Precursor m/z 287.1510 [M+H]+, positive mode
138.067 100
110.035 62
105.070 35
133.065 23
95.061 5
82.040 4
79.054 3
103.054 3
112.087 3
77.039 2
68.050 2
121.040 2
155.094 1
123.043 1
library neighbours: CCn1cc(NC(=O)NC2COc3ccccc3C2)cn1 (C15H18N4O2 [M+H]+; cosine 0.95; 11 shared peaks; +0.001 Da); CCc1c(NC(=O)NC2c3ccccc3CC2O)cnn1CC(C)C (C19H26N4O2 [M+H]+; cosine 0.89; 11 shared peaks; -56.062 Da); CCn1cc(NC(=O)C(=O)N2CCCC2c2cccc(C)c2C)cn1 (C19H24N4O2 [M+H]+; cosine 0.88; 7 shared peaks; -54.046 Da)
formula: C15H18N4O2
precursor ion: C15H19N4O2+
fragments: 138.067 C6H8N3O+, 133.065 C9H9O+, 110.035 C4H4N3O+, 105.070 C8H9+, 95.061 C5H7N2+
groups: urea, benzene ring, pyrazole
smiles: c1(NC(=O)NC2CCOc3ccccc32)cnn(CC)c1
instrument: Bruker timsTOF Pro 2
collision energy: 40 eV
ccs: 172.2
